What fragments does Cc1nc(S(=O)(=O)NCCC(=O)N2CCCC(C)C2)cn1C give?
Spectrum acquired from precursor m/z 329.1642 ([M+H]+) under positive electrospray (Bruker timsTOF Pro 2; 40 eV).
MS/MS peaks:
ms2:
  97.0767: 249  # C5H9N2+
  100.1128: 309  # C6H14N+
  126.0922: 65  # C7H12NO+
  154.1235: 343  # C9H16NO+
  159.0232: 1000
  176.0499: 560
  177.0334: 98
  188.0496: 127
Collision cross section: 176.6
